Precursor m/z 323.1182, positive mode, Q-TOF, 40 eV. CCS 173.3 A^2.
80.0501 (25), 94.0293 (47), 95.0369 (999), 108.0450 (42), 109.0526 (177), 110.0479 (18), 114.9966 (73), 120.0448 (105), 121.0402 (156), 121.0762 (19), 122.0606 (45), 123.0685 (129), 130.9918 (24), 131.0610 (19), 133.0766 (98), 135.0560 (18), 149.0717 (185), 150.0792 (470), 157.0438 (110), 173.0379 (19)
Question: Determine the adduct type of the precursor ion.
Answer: [M+H]+
Question: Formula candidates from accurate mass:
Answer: C14H18N4O3S (+3.0 ppm), C13H20ClF5O (-4.2 ppm), C19H18N2OS (-9.5 ppm); 60 CHNOPSFCl formulas within 10 ppm
Question: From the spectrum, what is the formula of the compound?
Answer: C14H18N4O3S
Question: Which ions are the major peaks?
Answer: 157.0438 C6H9N2OS+; 150.0792 C8H10N2O+; 149.0717 C8H9N2O+; 121.0402 C6H5N2O+; 120.0448 C7H6NO+
Question: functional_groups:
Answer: sulfonamide; pyridine; imidazole
Question: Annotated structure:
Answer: CC1CN(S(=O)(=O)c2cn(C(C)C)cn2)c2cccnc2O1
